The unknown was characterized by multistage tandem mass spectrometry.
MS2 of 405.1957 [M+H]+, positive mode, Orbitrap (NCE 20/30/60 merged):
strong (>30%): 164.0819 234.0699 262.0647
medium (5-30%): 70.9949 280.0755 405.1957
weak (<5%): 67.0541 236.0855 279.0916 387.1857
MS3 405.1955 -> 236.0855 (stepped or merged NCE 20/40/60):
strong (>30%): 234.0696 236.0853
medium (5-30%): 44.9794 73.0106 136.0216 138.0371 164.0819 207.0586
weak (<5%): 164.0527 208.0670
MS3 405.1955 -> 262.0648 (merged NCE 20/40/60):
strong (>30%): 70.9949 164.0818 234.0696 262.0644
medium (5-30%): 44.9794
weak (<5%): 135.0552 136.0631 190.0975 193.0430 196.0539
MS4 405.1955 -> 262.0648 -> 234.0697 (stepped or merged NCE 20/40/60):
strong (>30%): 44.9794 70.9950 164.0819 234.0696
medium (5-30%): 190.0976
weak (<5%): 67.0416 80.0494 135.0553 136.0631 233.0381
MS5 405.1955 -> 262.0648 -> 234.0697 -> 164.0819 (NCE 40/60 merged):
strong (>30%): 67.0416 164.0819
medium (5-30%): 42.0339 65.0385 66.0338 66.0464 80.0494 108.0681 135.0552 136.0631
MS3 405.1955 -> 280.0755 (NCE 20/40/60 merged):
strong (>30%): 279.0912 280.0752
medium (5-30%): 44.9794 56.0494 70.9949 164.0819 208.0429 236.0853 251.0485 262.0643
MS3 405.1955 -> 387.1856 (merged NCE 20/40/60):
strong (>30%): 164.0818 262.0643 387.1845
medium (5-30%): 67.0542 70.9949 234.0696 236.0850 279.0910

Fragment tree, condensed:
C20H29N4O3S+ -(C9H15NO2)-> C11H14N3OS+
C20H29N4O3S+ -(C8H17NO)-> C12H12N3O2S+ -(CO)-> C11H12N3OS+
C20H29N4O3S+ -(H2O)-> C20H27N4O2S+
Question: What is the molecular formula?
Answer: C20H28N4O3S
Question: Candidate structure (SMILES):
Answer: Cc1nc(-c2c(C)c(C)nn(C)c2=O)sc1C(=O)NCC(O)C1CCCCC1
